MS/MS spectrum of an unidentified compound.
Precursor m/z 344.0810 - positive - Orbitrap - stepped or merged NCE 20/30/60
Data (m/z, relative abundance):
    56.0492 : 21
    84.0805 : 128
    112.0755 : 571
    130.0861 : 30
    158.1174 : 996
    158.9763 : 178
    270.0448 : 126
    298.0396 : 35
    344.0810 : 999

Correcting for [M+H]+, the parent compound comes out at 344.0810 - 1.0073 = 343.0737 Da.
Mass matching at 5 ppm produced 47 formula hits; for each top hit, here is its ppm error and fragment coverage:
C15H19ClNO4P -0.9 ppm, 100%
C16H19Cl2NO3 -1.4 ppm, 100%
C10H20Cl2N5O2P +1.6 ppm, 100%
C10H16F2N3O6P -2.2 ppm, 100%
C11H16ClF2N3O5 -2.7 ppm, 100%
Equal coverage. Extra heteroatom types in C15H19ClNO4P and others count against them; C16H19Cl2NO3 stands (-1.4 ppm, RDBE 7).
Identify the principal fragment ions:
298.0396 C14H14Cl2NO2+, loss of ethanol (C2H6O)
270.0448 C13H14Cl2NO+, loss of C3H6O2 (methyl acetate or propionic acid)
158.9763 C7H5Cl2+, loss of C9H15NO3
158.1174 C8H16NO2+, loss of C8H4Cl2O
130.0861 C6H12NO2+, loss of C10H8Cl2O
112.0755 C6H10NO+, loss of C10H10Cl2O2
84.0805 C5H10N+, loss of C11H10Cl2O3; tetrahydropyridinium (piperidine type)
Best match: CCOC(=O)C1CCN(C(=O)Cc2ccc(Cl)c(Cl)c2)CC1 [C16H19Cl2NO3]
